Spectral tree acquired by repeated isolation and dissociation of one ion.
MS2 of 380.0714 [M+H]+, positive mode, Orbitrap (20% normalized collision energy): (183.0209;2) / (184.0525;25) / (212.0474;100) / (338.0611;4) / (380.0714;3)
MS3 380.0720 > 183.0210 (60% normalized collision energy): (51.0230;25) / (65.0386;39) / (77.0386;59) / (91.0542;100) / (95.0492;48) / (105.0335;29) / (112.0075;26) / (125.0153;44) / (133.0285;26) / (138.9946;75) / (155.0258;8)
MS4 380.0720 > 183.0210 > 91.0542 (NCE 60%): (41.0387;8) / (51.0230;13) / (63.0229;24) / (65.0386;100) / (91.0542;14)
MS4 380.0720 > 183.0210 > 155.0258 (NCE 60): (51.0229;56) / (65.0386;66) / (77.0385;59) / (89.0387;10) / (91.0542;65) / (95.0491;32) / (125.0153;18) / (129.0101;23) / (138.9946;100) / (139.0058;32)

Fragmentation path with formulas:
C18H19ClNO4S+ -(C9H11NO2S)-> C9H8ClO2+ -(C2HClO2)-> C7H7+
C18H19ClNO4S+ -(C9H11NO2S)-> C9H8ClO2+ -(CO)-> C8H8ClO+
1. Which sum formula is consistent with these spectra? C18H18ClNO4S
2. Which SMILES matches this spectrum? COC(=O)C(c1ccccc1Cl)N1CCc2sc(OC(C)=O)cc2C1
3. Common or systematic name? vicagrel
